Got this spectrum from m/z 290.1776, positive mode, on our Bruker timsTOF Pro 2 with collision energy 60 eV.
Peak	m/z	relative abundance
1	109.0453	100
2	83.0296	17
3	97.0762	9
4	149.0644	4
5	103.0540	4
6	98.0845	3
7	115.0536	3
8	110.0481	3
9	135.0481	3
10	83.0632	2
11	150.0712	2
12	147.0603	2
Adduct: [M+H]+
Neutral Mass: 289.1703
Precursor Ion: C15H21FN5+
Fragments: 149.0644 C9H8FN+, 109.0453 C7H6F+, 103.0540 C8H7+, 98.0845 C5H10N2+, 97.0762 C5H9N2+
Diagnostic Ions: 109.0453 = fluorobenzyl
Formula: C15H20FN5
Rdbe: 8
Groups: tertiary amine; benzene ring; piperazine; aryl fluoride
Smiles: Cc1nc(CN2CCN(Cc3cccc(F)c3)CC2)n[nH]1
